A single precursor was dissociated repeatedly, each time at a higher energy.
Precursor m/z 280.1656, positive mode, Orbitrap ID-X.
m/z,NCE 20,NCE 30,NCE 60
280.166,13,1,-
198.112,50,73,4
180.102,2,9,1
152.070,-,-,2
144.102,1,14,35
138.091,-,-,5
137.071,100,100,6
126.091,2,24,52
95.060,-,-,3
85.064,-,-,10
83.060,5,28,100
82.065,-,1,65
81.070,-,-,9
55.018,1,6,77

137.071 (C7H9N2O+) rules the low-energy spectrum, and 83.060 (C4H7N2+) rules the high-energy one.
{"adduct": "[M+H]+", "formula": "C14H21N3O3", "smiles": "Cc1cnn(CCC(=O)N2CCC(CC(=O)O)CC2)c1"}
